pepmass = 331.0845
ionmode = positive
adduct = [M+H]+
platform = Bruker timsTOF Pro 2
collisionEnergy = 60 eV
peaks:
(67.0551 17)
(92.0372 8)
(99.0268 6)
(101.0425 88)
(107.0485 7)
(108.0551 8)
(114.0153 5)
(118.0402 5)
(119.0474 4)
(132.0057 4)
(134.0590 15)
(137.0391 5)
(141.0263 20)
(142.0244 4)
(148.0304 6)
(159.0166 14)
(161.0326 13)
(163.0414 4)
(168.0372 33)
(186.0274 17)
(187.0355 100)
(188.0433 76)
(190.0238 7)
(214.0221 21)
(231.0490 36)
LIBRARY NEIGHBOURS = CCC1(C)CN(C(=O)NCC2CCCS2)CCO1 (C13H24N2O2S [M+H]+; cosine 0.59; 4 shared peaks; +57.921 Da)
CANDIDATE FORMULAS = C15H11FN4O4 (+2.4 ppm), C13H13F3N4OS (+3.1 ppm), C12H11N8O2P (+9.0 ppm), C12H12F6N2O2 (-9.3 ppm); 84 CHNOPSFCl formulas within 10 ppm
FORMULA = C13H13F3N4OS
FRAGMENTS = 231.0490 C8H6F3N4O+; 214.0221 C8H3F3N3O+; 188.0433 C7H5F3N3+; 186.0274 C7H3F3N3+; 168.0372 C7H4F2N3+; 148.0304 C7H3FN3+; 101.0425 C5H9S+; 67.0551 C5H7+
GROUPS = amide; thioether; imidazole; trifluoromethyl
SMILES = O=C(NC1CCCSC1)c1nc(C(F)(F)F)n2ccncc12
